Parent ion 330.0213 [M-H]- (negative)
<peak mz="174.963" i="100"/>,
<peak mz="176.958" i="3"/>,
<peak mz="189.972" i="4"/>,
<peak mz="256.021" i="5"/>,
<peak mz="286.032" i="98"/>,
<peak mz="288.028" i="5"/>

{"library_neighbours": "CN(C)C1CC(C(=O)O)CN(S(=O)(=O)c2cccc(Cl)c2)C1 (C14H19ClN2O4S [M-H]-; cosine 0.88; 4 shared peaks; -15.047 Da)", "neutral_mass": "331.0281", "formula": "C13H14ClNO5S", "fragments": "286.032 C12H13ClNO3S-, 256.021 C11H11ClNO2S-, 174.963 C6H4ClO2S-", "smiles": "c1(Cl)ccc(C(=O)O)c(S(=O)(=O)N2CC3COCC3C2)c1", "name": "2-[(3aR,6aS)-hexahydro-1H-furo[3,4-c]pyrrole-5-sulfonyl]-4-chlorobenzoic acid", "instrument": "Bruker timsTOF Pro 2", "collision_energy": "20 eV", "ccs": "167.3"}
